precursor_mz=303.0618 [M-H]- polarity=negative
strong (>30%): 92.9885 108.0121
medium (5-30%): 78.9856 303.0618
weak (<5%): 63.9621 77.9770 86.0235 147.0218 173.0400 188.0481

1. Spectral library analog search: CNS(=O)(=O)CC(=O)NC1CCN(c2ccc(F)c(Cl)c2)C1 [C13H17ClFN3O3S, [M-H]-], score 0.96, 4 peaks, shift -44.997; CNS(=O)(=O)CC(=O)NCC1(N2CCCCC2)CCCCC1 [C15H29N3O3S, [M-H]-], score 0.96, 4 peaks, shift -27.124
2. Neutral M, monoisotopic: 304.0693
3. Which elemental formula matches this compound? C12H14F2N2O3S
4. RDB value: 6
5. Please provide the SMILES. Fc1cccc(C2CC2NC(=O)CS(=O)(=O)NC)c1F
6. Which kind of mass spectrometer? Bruker timsTOF Pro 2
7. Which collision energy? 20/40/60 eV combined
8. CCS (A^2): 175.2
